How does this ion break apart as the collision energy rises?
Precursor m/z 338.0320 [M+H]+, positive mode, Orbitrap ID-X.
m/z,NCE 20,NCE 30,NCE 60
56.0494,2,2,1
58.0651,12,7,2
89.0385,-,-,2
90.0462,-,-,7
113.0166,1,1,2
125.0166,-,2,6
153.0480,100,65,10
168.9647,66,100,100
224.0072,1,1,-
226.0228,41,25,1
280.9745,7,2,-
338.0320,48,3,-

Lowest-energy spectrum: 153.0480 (C7H9N2S+) on top. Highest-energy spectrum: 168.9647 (C7H6Br+) on top.
- Determine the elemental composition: C14H16BrN3S
- Report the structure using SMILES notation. Brc1ccc(CNCCCSc2ncccn2)cc1
